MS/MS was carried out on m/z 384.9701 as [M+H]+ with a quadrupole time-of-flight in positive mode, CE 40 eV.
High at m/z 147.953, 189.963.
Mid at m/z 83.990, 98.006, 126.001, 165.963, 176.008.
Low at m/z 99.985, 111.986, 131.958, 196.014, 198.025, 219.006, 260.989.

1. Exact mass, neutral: 383.9617
2. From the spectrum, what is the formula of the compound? C12H8ClF3N2O3S2
3. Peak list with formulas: 189.963 C5H4NO3S2+; 147.953 C3H2NO2S2+; 83.990 C3H2NS+
4. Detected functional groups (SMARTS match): amide, sulfone, benzene ring, thiazole, trifluoromethyl, aryl chloride
5. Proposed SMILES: O=C(CS(=O)(=O)c1nccs1)Nc1c(Cl)cccc1C(F)(F)F
